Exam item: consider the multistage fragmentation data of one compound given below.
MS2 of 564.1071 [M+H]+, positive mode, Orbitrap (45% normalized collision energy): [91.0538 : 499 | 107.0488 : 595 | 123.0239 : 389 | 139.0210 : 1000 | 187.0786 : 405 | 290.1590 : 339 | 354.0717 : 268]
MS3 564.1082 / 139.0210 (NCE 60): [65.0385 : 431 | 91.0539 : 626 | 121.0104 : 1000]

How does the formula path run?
C25H21F7NO4S+, minus C18H14F7NO3 gives C7H7OS+
{"formula": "C25H20F7NO4S", "smiles": "FC(F)(F)C(O)(c1ccc(-c2ccc(NC(=O)Cc3ccc(S(=O)(=O)CC)cc3)cc2)c(F)c1)C(F)(F)F"}
